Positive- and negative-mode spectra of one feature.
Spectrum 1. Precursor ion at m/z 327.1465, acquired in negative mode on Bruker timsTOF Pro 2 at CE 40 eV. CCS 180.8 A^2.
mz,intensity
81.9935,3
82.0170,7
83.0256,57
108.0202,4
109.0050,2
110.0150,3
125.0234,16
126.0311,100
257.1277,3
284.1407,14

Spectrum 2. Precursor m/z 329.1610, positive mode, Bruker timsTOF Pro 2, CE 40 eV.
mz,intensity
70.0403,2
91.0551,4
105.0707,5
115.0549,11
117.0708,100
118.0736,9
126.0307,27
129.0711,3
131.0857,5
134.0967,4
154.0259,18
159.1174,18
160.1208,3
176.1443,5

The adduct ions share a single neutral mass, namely 328.1538 from 327.1465 as [M-H]-; 328.1537 from 329.1610 as [M+H]+.
Composition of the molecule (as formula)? C17H20N4O3
Note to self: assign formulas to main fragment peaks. from the [M+H]+ precursor, 159.1174 C12H15+; 154.0259 C5H4N3O3+; 126.0307 C4H4N3O2+; 117.0708 C9H9+; 115.0549 C9H7+
Q: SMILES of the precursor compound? CCCC1c2ccccc2CCN1C(=O)c1[nH]c(=O)[nH]c(=O)c1N
